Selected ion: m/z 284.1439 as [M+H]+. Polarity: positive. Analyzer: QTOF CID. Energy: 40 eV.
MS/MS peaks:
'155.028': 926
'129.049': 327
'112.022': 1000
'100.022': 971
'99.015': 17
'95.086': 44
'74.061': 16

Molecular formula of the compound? C13H21N3O2S. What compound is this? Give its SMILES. CC1(C)CC(NC(=O)NCCc2nccs2)CCO1.
